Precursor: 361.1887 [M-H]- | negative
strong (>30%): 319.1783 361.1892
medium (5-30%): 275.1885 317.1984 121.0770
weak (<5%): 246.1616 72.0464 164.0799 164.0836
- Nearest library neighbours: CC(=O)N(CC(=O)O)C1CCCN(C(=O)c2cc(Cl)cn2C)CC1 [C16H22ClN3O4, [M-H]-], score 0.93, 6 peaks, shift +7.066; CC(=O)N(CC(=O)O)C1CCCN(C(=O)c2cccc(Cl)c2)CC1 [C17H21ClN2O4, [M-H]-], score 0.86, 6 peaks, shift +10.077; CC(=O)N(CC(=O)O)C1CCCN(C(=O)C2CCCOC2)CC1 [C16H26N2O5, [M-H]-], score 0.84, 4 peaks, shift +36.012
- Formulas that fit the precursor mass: C18H26N4O4 (+1.6 ppm), C16H23FN8O (-5.3 ppm), C17H29F2N2O2P (+6.9 ppm); 41 CHNOPSFCl formulas within 10 ppm
- So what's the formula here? C18H26N4O4
- What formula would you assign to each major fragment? 319.1783 C16H23N4O3-, 317.1984 C17H25N4O2-, 275.1885 C15H23N4O-
- Annotated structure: CC(=O)N(CC(=O)O)C1CCCN(C(=O)c2ccc(N(C)C)nc2)CC1
- MS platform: Bruker timsTOF Pro 2
- Energy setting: 20/40/60 eV combined
- Collision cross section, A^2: 190.0
